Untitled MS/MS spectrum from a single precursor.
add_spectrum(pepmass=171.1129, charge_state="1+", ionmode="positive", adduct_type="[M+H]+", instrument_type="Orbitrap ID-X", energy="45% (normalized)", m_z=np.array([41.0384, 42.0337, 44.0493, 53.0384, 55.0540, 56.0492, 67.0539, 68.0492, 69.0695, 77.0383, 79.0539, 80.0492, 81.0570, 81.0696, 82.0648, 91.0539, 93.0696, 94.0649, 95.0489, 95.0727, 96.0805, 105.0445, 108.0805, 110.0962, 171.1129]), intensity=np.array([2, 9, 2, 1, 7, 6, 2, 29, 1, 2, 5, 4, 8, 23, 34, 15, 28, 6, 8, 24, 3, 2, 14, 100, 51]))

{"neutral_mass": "170.1055", "formula": "C8H14N2O2", "rdbe": "3", "groups": "carboxylic acid, primary amine, tertiary amine, piperidine", "smiles": "NC1(C(=O)O)CN2CCC1CC2"}
